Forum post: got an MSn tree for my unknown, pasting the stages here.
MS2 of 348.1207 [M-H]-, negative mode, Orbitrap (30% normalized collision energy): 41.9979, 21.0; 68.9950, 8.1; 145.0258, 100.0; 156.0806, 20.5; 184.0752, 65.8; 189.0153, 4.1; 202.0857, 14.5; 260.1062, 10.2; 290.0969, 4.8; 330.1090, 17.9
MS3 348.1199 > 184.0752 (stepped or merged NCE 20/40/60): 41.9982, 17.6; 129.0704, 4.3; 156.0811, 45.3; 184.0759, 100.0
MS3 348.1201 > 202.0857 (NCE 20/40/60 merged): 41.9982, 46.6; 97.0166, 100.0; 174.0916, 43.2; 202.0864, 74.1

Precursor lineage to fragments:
C19H17F3NO2- -(C9H6O2)-> C10H11F3N-
Formula: C19H18F3NO2
Smiles: O=C(NCC1(O)CCc2ccccc2C1)c1ccccc1C(F)(F)F
